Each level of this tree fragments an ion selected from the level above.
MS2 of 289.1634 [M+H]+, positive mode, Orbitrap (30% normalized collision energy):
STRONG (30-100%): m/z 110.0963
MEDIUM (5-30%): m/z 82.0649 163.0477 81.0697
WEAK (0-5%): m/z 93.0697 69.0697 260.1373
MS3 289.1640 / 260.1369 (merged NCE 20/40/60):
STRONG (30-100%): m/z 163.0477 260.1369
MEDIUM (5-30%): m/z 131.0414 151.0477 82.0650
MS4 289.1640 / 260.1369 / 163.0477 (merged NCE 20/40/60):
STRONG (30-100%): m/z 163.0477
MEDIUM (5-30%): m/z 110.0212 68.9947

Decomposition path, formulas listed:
C13H20F3N4+, minus CH3N gives C12H17F3N3+, minus C6H11N gives C6H6F3N2+
Question: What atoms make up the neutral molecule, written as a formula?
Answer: C13H19F3N4
Question: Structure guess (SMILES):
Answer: Cn1nc(C(F)(F)F)cc1CNC1CCNC12CCC2
Question: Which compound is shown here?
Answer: N-{[1-methyl-3-(trifluoromethyl)-1H-pyrazol-5-yl]methyl}-5-azaspiro[3.4]octan-8-amine
